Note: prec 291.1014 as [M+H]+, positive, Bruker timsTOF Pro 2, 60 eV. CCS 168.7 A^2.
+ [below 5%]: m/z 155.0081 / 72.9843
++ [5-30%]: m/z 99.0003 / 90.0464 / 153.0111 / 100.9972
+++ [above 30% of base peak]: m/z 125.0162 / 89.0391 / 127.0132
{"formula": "C14H15ClN4O", "smiles": "Cc1cc(Cl)cc(C(=O)N2CCC(c3nnc[nH]3)C2)c1"}
